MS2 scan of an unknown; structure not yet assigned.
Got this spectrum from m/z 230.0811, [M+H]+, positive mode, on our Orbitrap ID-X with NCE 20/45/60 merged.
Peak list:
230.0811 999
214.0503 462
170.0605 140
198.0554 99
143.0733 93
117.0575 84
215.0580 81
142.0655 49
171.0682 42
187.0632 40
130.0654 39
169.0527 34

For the [M+H]+ case the neutral comes to 230.0811 - 1.0073 = 229.0738 Da.
Formula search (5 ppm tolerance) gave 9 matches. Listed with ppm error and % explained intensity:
C13H11NO3 -0.3 ppm, 100%
C11H13F2NS +0.6 ppm, 65%
C5H13ClFN5O2 -1.6 ppm, 77%
C7H12N5O2P +4.2 ppm, 45%
Consensus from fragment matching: C13H11NO3 (-0.3 ppm error, RDBE 9).
Fragment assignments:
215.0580 C12H9NO3+, loss of a methyl radical (CH3)
214.0503 C12H8NO3+, loss of CH4
198.0554 C12H8NO2+, loss of methanol (CH4O)
170.0605 C11H8NO+, loss of C2H4O2
143.0733 C10H9N+, loss of C3H3O3
For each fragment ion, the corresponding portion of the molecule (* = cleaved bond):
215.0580 *Oc1ccc(C(=O)O)cc1-c1ccccn1
214.0503 *Oc1ccc(C(=O)O)cc1-c1ccccn1
198.0554 *c1ccc(C(=O)O)cc1-c1ccccn1
170.0605 *Oc1ccc(*)cc1-c1ccccn1
In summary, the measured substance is COc1ccc(C(=O)O)cc1-c1ccccn1, of composition C13H11NO3.
